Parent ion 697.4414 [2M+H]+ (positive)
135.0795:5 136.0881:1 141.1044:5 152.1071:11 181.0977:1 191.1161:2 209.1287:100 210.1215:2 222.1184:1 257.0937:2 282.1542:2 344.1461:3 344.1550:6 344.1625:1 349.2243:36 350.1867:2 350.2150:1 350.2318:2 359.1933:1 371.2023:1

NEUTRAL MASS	348.2161
FORMULA	C18H28N4O3
FRAGMENTS	349.2243 C18H29N4O3+, 209.1287 C11H17N2O2+, 152.1071 C9H14NO+
GROUPS	amide, methoxy, primary amine, urea, benzene ring
SMILES	COc1ccccc1CCNC(=O)CNC(=O)NC1CCC(N)CC1
INSTRUMENT	Bruker timsTOF Pro 2
COLLISION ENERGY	20/40/60 eV combined
CCS	267.6
